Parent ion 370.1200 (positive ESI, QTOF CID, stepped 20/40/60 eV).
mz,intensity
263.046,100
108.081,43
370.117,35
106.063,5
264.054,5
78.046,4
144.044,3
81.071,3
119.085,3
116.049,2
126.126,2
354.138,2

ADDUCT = [M+Na]+
NEUTRAL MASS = 347.1304
PRECURSOR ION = C17H21N3NaO3S+
FRAGMENTS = 263.046 C10H12N2NaO3S+, 108.081 C7H10N+, 78.046 C6H6+
FORMULA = C17H21N3O3S
RDBE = 9
GROUPS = amide, aniline nitrogen, sulfonamide, benzene ring
SMILES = Cc1ccc(CNC(=O)c2cccc(N3CCCS3(=O)=O)c2)n1C
